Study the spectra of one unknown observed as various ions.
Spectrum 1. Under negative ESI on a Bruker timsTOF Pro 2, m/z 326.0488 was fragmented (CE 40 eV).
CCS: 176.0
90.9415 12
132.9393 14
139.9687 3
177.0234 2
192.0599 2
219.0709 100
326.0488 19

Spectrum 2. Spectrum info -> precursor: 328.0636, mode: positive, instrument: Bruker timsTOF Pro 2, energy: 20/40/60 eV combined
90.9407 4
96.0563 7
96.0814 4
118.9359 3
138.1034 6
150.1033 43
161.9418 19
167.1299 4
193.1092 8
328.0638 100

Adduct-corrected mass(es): 327.0561 from 326.0488 as [M-H]-, 327.0563 from 328.0636 as [M+H]+.
Suggest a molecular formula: C12H14ClN5O2S. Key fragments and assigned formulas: from the [M+H]+ precursor, 193.1092 C9H13N4O+, 161.9418 C4HClNO2S+, 150.1033 C8H12N3+, 138.1034 C7H12N3+, 96.0563 C4H6N3+. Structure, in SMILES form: O=C(NCc1nnc2n1CCCCC2)c1snc(O)c1Cl.
